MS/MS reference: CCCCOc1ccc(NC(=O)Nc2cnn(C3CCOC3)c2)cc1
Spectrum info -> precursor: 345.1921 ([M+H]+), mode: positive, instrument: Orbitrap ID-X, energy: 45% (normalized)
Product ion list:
43.0540 → 9.8, 57.0444 → 10.2, 71.0487 → 100.0, 84.0552 → 62.5, 110.0344 → 44.8, 110.0595 → 41.2, 150.0657 → 11.9, 154.0970 → 20.6, 166.1223 → 59.5, 180.0764 → 91.5, 219.0876 → 9.2, 275.1504 → 23.4
